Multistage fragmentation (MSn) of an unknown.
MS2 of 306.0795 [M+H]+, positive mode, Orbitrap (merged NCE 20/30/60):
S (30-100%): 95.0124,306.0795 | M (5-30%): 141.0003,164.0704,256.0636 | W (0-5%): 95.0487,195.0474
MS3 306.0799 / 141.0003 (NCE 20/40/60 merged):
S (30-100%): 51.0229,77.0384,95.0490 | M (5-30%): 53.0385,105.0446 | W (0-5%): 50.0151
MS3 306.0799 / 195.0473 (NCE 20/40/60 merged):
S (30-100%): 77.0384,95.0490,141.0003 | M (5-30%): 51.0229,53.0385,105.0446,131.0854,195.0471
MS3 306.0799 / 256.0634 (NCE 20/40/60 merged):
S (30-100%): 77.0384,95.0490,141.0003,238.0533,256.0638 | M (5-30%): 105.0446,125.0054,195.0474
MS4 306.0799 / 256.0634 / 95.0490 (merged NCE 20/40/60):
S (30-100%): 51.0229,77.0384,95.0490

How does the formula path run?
C15H16NO4S+, minus C9H11NO2 gives C6H5O2S+
C15H16NO4S+, minus C5H5NO2 gives C10H11O2S+
C15H16NO4S+, minus C4H2 gives C11H14NO4S+
Proposed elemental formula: C15H15NO4S
Structure, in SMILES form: O=C(c1ccco1)N1CCC(S(=O)(=O)c2ccccc2)C1
